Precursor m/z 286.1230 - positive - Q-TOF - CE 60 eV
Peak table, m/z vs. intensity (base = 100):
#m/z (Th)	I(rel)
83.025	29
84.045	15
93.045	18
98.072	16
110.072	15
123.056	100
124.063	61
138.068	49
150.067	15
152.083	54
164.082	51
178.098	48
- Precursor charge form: [M+H]+
- Which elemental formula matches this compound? C12H19N3O3S
- Elucidated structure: C1C(C)CN(c2nc(C)cc(OC)n2)CCS1(=O)=O
